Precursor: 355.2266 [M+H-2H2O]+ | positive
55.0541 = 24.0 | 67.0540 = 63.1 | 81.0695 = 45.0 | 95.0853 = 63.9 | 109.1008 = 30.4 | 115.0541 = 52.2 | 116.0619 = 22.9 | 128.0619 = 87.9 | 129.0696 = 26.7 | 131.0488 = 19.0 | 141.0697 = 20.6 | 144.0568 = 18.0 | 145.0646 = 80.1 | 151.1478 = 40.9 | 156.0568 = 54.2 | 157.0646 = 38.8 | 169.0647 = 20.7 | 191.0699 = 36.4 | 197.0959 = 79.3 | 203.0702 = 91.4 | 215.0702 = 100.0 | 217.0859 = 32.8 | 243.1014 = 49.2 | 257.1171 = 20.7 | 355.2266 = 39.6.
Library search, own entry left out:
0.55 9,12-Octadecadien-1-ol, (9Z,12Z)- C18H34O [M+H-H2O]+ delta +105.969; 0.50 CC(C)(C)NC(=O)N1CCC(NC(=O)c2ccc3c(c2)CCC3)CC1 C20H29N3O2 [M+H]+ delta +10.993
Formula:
C23H34O5
Propose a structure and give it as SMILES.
CCCCCC(O)CCC1C(O)CC2Cc3c(cccc3OCC(=O)O)CC21
What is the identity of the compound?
Treprostinil
Instrument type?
Orbitrap ID-X, MSn scans merged into one pseudo-MS2
Energy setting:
merged NCE 20/30/40/60
